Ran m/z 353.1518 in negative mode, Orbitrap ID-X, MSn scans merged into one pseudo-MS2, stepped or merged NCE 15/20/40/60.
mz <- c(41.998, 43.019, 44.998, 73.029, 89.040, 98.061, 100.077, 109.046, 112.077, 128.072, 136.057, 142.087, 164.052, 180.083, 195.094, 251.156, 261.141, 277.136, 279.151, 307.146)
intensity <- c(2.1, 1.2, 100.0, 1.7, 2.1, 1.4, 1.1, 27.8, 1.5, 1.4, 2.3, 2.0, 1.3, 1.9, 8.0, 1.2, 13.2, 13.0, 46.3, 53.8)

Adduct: [M+HCOO]-
Neutral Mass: 308.1536
Formula: C16H21FN2O3
Smiles: Cc1ccc(CNC(=O)CN2CCCCC(O)C2=O)cc1F
